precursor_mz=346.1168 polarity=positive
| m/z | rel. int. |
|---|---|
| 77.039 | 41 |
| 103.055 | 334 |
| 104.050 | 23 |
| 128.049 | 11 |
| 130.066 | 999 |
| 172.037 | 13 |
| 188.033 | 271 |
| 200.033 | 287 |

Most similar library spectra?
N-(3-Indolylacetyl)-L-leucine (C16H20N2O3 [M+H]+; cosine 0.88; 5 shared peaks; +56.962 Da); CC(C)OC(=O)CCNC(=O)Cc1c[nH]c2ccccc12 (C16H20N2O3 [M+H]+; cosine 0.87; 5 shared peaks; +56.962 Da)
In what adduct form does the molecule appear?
[M+H]+
Theoretical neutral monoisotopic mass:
345.1089
Which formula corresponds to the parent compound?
C18H14F3N3O
Resolved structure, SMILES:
CC(NCc1nc2cc(C(F)(F)F)ccc2o1)c1ccc(C#N)cc1
Name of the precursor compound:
4-[1-({[5-(trifluoromethyl)-1,3-benzoxazol-2-yl]methyl}amino)ethyl]benzonitrile
MS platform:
Bruker timsTOF Pro 2
Collision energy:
40 eV
Collision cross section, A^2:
186.8
